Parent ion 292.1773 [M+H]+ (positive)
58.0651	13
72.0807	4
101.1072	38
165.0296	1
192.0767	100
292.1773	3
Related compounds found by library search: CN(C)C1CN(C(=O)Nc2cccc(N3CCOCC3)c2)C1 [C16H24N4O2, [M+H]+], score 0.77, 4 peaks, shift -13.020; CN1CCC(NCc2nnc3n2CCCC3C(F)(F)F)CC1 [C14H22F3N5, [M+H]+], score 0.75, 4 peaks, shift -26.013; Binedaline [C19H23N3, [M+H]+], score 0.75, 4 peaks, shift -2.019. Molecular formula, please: C14H21N5O2. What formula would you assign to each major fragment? 192.0767 C9H10N3O2+, 101.1072 C5H13N2+, 72.0807 C4H10N+, 58.0651 C3H8N+. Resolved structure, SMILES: CN(C)C(=O)c1cc(NC(=O)N2CC(N(C)C)C2)ccn1. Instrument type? Orbitrap ID-X. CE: 20% (normalized).
